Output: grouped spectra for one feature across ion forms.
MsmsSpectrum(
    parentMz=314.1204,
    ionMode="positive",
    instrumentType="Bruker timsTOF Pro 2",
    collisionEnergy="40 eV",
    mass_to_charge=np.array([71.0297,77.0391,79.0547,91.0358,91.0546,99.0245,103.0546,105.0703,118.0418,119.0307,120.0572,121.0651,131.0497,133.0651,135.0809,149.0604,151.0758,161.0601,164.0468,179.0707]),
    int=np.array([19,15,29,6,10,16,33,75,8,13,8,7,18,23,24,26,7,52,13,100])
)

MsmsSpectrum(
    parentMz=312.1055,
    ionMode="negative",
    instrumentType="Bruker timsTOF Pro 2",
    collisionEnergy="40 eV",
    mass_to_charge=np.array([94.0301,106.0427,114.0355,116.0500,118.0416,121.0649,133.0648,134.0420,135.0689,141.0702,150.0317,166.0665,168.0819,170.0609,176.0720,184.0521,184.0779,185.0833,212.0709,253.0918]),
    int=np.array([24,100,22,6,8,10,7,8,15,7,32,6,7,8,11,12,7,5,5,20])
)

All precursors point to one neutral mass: 313.1131 from 314.1204 as [M+H]+, 313.1128 from 312.1055 as [M-H]-.
- Provide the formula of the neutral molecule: C15H17F2NO4
- Exercise: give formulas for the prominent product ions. from the [M+H]+ precursor, 179.0707 C10H11O3+; 161.0601 C10H9O2+; 105.0703 C8H9+; 103.0546 C8H7+; 79.0547 C6H7+
- Suggested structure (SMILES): COc1cc(C(=O)O)ccc1CCNC(=O)C1C(C)C1(F)F
